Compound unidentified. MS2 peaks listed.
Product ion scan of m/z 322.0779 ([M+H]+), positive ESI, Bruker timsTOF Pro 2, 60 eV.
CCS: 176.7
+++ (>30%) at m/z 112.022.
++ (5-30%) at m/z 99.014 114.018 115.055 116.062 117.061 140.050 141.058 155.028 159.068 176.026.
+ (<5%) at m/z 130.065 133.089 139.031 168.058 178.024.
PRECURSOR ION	C15H17ClN3OS+
FORMULA	C15H16ClN3OS
SMILES	O=C(NCCc1nccs1)N1CCc2cc(Cl)ccc2C1
